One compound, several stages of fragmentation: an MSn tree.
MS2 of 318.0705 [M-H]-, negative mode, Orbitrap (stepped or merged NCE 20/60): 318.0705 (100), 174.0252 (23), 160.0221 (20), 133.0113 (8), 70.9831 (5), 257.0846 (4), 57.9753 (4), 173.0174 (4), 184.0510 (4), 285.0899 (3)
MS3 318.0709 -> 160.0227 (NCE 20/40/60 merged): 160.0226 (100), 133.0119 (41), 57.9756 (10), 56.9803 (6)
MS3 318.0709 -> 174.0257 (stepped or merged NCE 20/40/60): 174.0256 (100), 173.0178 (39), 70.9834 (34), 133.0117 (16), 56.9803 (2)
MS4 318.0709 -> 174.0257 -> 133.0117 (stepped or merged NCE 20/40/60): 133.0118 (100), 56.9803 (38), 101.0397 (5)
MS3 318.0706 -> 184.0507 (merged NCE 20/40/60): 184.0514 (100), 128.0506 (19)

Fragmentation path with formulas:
C18H12N3OS- -(C9H6N2O)-> C9H6NS-
1. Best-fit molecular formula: C18H13N3OS
2. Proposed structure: O=c1cc(-c2ccccc2)[nH]n1-c1nc(-c2ccccc2)cs1
